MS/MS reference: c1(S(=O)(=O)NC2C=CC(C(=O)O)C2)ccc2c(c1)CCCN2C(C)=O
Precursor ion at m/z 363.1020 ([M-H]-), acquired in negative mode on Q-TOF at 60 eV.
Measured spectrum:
[77.966,11] "NO2S-"
[78.973,16] "HNO2S-"
[79.981,25] "H2NO2S-"
[119.061,26]
[129.058,5] "C9H7N-"
[130.066,41] "C9H8N-"
[131.050,4] "C9H7O-"
[145.077,7]
[146.049,23]
[146.085,9]
[147.069,9] "C9H9NO-"
[147.092,8]
[189.103,34]
[190.088,7]
[209.039,50]
[211.055,10] "C9H11N2O2S-"
[225.034,8] "C9H9N2O3S-"
[253.065,100] "C11H13N2O3S-"
